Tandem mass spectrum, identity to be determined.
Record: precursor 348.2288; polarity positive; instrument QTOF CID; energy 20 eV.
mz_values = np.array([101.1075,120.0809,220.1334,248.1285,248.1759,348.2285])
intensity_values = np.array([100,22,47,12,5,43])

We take [M+H]+, so the intact neutral weighs 348.2288 - 1.0073 = 347.2215 Da.
Accurate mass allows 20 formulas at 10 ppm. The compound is C19H29N3O3 (+1.8 ppm, 7 rings plus double bonds).
Candidate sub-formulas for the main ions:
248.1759 C14H22N3O+, loss of C5H8O2
248.1285 C14H18NO3+, loss of C5H12N2
220.1334 C13H18NO2+, loss of C6H12N2O
120.0809 C8H10N+, loss of C11H20N2O3; phenylalanine immonium
101.1075 C5H13N2+, loss of C14H17NO3
Substructures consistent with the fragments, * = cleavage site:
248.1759 *NC(Cc1ccccc1)C(=O)N1CCN(C)CC1
248.1285 *C(=O)C(Cc1ccccc1)NC(=O)C(O)C(C)C
220.1334 *C(Cc1ccccc1)NC(=O)C(O)C(C)C
120.0809 *NC(*)Cc1ccccc1
The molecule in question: (2R)-2-hydroxy-3-methyl-N-[1-(4-methylpiperazin-1-yl)-1-oxo-3-phenylpropan-2-yl]butanamide (C19H29N3O3), SMILES CC(C)C(O)C(=O)NC(Cc1ccccc1)C(=O)N1CCN(C)CC1.
